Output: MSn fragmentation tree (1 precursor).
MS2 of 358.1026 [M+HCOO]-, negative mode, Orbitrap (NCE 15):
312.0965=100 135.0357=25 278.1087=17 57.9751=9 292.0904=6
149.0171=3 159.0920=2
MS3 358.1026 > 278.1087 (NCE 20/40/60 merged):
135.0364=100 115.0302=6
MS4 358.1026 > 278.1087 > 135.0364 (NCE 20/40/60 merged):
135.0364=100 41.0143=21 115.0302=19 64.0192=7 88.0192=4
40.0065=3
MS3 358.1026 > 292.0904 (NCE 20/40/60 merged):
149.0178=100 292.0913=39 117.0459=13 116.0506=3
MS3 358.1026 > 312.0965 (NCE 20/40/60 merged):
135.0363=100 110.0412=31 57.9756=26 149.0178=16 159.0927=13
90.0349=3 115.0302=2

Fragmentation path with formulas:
C18H17FN3O2S- -(CH3FO2)-> C17H14N3S-
C18H17FN3O2S- -(CH2O2)-> C17H15FN3S-
1. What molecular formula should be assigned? C17H16FN3S
2. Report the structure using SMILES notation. Fc1ccccc1NC(=S)NCCc1c[nH]c2ccccc12
3. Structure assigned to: 1-(2-fluorophenyl)-3-[2-(1H-indol-3-yl)ethyl]thiourea
